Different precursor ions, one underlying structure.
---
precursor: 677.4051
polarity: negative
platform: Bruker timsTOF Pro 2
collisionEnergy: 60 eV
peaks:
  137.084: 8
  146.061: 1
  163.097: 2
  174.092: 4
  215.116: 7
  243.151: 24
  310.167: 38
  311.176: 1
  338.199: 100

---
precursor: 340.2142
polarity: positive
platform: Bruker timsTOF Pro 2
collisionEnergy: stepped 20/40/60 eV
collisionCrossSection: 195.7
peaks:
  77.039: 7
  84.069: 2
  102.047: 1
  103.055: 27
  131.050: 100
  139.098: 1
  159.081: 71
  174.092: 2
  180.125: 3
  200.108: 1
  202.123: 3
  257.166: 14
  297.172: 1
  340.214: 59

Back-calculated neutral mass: 339.2062 from 677.4051 as [2M-H]-, 339.2069 from 340.2142 as [M+H]+.
1. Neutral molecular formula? C19H25N5O
2. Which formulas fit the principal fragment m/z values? from the [M+H]+ precursor, 257.166 C16H21N2O+, 159.081 C11H11O+, 131.050 C9H7O+, 103.055 C8H7+, 77.039 C6H5+
3. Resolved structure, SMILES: Cc1nc(CN2CCN(C(=O)c3ccc(C4CCC4)cc3)CC2)n[nH]1
